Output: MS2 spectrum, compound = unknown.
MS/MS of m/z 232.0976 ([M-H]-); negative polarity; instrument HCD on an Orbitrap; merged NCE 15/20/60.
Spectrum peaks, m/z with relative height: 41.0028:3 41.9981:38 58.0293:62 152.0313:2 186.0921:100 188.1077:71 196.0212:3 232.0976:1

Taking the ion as [M-H]-, the neutral mass is 232.0976 + 1.0073 = 233.1049 Da.
How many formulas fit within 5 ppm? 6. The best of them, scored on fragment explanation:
C13H15NO3 -1.4 ppm, 98%
C8H16ClN5O +2.3 ppm, 37%
C7H16N5O2P +3.1 ppm, 98%
C6H15N7OS -4.3 ppm, 37%
Candidate C13H15NO3 preferred (-1.4 ppm, RDBE 7); candidates such as C7H16N5O2P achieve the same coverage only with more heteroatom kinds.
Working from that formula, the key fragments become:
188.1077 C12H14NO-, loss of carbon dioxide (CO2)
186.0921 C12H12NO-, loss of formic acid (or H2O + CO) (CH2O2)
58.0293 C2H4NO-, loss of C11H10O2
41.9981 CNO-, loss of C12H14O2; cyanate
41.0028 C2HO-, loss of C11H13NO2
It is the C13H15NO3 compound drawn as C1CCc2ccccc2C1(NC(C)=O)C(=O)O.
Into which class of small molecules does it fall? Benzenoids > Naphthalenes
